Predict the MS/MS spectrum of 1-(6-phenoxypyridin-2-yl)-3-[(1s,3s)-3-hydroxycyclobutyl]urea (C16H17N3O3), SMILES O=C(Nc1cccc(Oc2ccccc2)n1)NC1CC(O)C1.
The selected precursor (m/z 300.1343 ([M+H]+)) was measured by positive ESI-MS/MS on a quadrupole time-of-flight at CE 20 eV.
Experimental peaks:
300.135 999 C16H18N3O3+
213.066 725 C12H9N2O2+
187.087 486 C11H11N2O+
88.076 83 C4H10NO+
282.124 27 C16H16N3O2+
